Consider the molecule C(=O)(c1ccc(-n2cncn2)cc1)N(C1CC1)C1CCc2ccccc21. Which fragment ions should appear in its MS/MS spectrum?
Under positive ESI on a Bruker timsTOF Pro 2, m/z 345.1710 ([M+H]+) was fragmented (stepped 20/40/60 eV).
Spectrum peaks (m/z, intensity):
118.052 51
131.061 79
145.064 823 C10H9O+
159.079 81
173.095 81
213.077 85 C11H9N4O+
229.109 484 C12H13N4O+
345.172 999 C21H21N4O+
Ion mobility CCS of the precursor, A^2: 196.8
